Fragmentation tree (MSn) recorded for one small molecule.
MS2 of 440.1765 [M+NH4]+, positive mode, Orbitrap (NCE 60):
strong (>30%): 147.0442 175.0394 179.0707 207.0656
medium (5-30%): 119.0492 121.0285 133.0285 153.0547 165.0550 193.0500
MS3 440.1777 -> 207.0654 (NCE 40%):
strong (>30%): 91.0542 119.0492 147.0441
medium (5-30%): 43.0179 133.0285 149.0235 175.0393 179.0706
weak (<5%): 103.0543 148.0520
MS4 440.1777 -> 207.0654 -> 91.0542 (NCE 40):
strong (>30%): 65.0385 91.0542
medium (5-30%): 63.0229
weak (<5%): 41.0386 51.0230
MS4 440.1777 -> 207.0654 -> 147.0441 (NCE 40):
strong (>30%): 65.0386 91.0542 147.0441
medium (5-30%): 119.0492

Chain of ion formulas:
C17H30NO12+ -(C6H19NO8)-> C11H11O4+ -(C2H4O2)-> C9H7O2+
Formula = C17H26O12
Class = Prenol lipids / Terpene glycosides
Smiles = COC(=O)C1=COC(OC2OC(CO)C(O)C(O)C2O)C2C1(O)CC(O)C2(C)O
Name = Lamiide
